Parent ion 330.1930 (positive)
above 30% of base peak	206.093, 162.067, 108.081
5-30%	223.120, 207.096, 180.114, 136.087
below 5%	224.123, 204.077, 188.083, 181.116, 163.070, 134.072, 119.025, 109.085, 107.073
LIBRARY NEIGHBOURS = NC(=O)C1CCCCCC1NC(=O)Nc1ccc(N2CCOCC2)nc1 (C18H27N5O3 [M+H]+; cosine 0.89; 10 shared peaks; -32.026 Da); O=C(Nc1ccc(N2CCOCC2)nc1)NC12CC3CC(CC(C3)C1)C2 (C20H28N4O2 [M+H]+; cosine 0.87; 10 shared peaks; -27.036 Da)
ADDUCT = [M+H]+
CANDIDATE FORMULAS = C12H26F3N5S (-1.1 ppm), C11H29Cl2N7 (-1.3 ppm), C17H23N5O2 (+1.7 ppm), C16H28ClN3O2 (-3.9 ppm), C10H28N5O5P (+8.9 ppm); 26 CHNOPSFCl formulas within 10 ppm
FORMULA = C17H23N5O2
FRAGMENTS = 223.120 C10H15N4O2+, 206.093 C10H12N3O2+, 188.083 C10H10N3O+, 180.114 C9H14N3O+, 162.067 C8H8N3O+, 136.087 C7H10N3+, 108.081 C7H10N+
SMILES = Cc1ccc(CNC(=O)Nc2ccc(N3CCOCC3)nc2)n1C
NAME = 3-[(1,5-dimethyl-1H-pyrrol-2-yl)methyl]-1-[6-(morpholin-4-yl)pyridin-3-yl]urea
INSTRUMENT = Bruker timsTOF Pro 2
COLLISION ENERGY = 40 eV
CCS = 183.7
